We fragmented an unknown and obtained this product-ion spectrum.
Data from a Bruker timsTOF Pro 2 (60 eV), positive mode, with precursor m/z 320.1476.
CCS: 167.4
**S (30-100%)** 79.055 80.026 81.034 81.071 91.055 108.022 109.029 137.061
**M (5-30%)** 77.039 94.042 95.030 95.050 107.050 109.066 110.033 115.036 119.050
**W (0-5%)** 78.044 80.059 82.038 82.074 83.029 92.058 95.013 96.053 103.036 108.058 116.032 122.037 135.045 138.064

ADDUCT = [M+H]+
NEUTRAL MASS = 319.1395
PRECURSOR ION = C15H21F3NO3+
FRAGMENTS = 115.036 C6H5F2+; 95.050 C6H7O+; 95.030 C3H5F2O+; 95.013 C5H3O2+; 94.042 C6H6O+; 81.071 C6H9+; 81.034 C5H5O+
FORMULA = C15H20F3NO3
SMILES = CCCc1occc1C(=O)N1CCC(OC)(C(F)(F)F)CC1
NAME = 4-methoxy-1-(2-propylfuran-3-carbonyl)-4-(trifluoromethyl)piperidine
